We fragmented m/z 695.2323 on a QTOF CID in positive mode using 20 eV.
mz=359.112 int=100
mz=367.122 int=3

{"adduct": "[2M+Na]+", "formula": "C18H16N4O3", "rdbe": "13"}
